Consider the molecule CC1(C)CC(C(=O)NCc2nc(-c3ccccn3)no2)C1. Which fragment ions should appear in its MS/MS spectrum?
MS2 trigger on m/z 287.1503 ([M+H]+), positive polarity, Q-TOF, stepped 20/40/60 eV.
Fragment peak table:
      m/z    height
  287.151      0.11
  177.078      1.00
  148.051      0.22
  120.056      0.08
  111.081      0.06
  105.045      0.04
   83.086      0.18
   78.034      0.10
Ion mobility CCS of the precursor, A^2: 175.5
